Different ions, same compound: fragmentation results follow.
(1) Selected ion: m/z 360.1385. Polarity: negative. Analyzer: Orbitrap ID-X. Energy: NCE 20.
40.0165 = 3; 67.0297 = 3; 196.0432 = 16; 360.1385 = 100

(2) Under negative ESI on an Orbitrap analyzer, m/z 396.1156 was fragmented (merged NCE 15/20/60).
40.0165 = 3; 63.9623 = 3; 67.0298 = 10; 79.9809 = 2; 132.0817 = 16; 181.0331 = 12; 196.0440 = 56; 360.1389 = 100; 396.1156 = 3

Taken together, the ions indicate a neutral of 361.1458 from 360.1385 as [M-H]-, 361.1462 from 396.1156 as [M+Cl]-.
Q: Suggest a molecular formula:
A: C18H23N3O3S
Q: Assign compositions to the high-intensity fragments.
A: from the [M+Cl]- precursor, 360.1389 C18H22N3O3S-, 196.0440 C9H10NO2S-, 181.0331 C9H9O2S-, 132.0817 C9H10N-, 67.0298 C3H3N2-
Q: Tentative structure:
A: O=S(=O)(NC1CC(Cn2cccn2)CC1O)c1cccc(C2CC2)c1
